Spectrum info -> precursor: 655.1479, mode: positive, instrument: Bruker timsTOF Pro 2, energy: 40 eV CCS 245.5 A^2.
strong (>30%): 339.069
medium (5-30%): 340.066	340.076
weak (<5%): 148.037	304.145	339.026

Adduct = [2M+Na]+
Formula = C12H11F3N4O3
